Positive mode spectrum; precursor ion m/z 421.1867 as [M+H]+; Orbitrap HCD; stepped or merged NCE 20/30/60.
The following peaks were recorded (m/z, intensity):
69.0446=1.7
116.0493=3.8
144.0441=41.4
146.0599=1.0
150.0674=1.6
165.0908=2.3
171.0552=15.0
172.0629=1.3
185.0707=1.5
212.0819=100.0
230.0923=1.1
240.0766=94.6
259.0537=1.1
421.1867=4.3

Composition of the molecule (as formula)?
C23H24N4O4
Connectivity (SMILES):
COc1ccc(CCNC(=O)Cn2c(-c3nnc(C)o3)cc3ccccc32)cc1OC
